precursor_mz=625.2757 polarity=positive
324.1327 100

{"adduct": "[2M+Na]+", "formula": "C16H19N3O3", "fragments": "324.1327 C16H19N3NaO3+", "instrument": "Bruker timsTOF Pro 2", "collision_energy": "20 eV", "ccs": "242.7"}
